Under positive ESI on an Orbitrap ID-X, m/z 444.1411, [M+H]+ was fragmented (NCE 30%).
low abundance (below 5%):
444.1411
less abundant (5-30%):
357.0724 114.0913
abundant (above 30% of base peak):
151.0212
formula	C22H25N3O3S2
precursor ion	C22H26N3O3S2+
smiles	c1(SC)ccc(C(=O)N(CCN2CCOCC2)c2nc3cc(OC)ccc3s2)cc1
